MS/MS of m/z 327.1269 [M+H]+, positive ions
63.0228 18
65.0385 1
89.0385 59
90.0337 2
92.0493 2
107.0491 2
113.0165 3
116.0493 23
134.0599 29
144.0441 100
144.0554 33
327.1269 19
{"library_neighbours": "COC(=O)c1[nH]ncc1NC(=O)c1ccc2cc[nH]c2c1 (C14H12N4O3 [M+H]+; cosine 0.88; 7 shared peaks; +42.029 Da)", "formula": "C17H18N4OS", "groups": "amide; benzene ring; indole; piperidine; thiazole", "smiles": "O=C(NC1CCN(c2nccs2)CC1)c1ccc2cc[nH]c2c1", "instrument": "Orbitrap ID-X, MSn scans merged into one pseudo-MS2", "collision_energy": "NCE 20/30/40/60 merged"}
